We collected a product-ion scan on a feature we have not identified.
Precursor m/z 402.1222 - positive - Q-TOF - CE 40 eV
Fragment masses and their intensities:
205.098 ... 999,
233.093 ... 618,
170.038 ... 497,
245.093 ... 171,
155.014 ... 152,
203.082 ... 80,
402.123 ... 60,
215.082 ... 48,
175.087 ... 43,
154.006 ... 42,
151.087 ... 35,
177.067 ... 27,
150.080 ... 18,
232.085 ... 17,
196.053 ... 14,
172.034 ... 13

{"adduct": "[M+H]+", "precursor_ion": "C20H21ClN3O4+", "formula": "C20H20ClN3O4", "smiles": "COc1ccc(Cl)cc1N1CC(C(=O)Nc2cnc3c(c2)COCC3)CC1=O"}
